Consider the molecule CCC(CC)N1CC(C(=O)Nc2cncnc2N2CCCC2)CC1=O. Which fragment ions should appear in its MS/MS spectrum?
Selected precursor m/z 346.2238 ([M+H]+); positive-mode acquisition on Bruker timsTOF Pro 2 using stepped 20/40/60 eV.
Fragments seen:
strong (>30%): 219.124 [C11H15N4O+] 247.120 [C12H15N4O2+] 346.224 [C18H28N5O2+]
medium (5-30%): 165.114 [C8H13N4+] 259.120 [C13H15N4O2+]
weak (<5%): 148.053 191.093 [C9H11N4O+] 276.146 [C13H18N5O2+]
